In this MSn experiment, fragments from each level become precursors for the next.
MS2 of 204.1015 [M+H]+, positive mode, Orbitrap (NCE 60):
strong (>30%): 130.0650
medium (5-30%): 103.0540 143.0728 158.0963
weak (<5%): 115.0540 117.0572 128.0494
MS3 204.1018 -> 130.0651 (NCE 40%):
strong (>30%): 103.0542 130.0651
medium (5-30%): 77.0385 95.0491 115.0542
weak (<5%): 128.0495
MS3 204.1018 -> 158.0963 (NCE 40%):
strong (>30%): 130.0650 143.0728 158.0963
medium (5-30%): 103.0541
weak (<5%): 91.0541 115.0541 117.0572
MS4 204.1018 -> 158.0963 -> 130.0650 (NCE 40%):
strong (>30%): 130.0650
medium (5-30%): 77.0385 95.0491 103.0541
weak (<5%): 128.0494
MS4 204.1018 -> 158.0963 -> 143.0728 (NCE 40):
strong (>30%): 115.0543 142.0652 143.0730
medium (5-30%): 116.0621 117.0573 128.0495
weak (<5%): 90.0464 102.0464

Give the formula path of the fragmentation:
C12H14NO2+ -(C3H6O2)-> C9H8N+
C12H14NO2+ -(CH2O2)-> C11H12N+ -(C2H4)-> C9H8N+
C12H14NO2+ -(CH2O2)-> C11H12N+ -(CH3)-> C10H9N+
Anyone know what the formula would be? C12H13NO2
Structure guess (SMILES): C(=O)(O)Cc1cn(CC)c2ccccc12
